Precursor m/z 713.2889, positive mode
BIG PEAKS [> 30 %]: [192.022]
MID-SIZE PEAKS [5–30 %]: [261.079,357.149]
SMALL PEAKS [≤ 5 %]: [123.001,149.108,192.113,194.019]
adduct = [2M+H]+
formula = C19H21ClN4O
fragments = 261.079 C14H14ClN2O+; 192.022 C10H7ClNO+
smiles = Cc1n[nH]c(C)c1C1CCCN1C(=O)c1c(Cl)c2ccccc2n1C
instrument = Bruker timsTOF Pro 2
collision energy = 60 eV
ccs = 254.6
